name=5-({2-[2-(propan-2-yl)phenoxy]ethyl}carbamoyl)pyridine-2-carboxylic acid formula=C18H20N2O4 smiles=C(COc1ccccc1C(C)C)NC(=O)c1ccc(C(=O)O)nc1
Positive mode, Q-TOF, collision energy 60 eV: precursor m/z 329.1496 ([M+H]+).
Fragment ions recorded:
78.0343 : 100 "C5H4N+"
106.0292 : 73 "C6H4NO+"
115.0546 : 65 "C9H7+"
118.0530 : 84 "C7H6N2+"
143.0496 : 33 "C10H7O+"
147.0557 : 49 "C8H7N2O+"
170.0606 : 52 "C11H8NO+"
197.0828 : 32
CCS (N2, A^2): 179.6
